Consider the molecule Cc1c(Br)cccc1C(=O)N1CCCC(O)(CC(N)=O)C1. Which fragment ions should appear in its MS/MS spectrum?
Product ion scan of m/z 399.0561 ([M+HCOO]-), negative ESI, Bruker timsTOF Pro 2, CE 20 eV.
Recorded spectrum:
294.0134 -- 100, 297.0169 -- 11, 303.0415 -- 10, 353.0399 -- 12, 353.0502 -- 37
Ion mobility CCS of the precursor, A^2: 180.1
